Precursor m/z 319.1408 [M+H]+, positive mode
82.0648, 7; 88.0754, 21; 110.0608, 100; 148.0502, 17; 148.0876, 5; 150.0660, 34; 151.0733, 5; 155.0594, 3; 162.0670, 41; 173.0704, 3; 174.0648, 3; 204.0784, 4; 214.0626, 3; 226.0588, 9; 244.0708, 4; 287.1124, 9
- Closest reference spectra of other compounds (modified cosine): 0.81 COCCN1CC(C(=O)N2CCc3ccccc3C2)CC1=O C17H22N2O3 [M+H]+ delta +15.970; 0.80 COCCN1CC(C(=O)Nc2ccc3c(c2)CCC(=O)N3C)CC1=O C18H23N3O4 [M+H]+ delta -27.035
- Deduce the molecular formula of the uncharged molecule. C15H18N4O4
- Which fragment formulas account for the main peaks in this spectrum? 162.0670 C8H8N3O+, 150.0660 C7H8N3O+, 110.0608 C6H8NO+
- Unsaturation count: 9
- What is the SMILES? O=C1CC(C(=O)Nc2ccc3[nH]c(=O)[nH]c3c2)CN1CCOC
- Compound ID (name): 1-(2-methoxyethyl)-5-oxo-N-(2-oxo-2,3-dihydro-1H-1,3-benzodiazol-5-yl)pyrrolidine-3-carboxamide
- Which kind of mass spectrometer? Bruker timsTOF Pro 2
- CE: 40 eV
- Collision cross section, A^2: 181.1
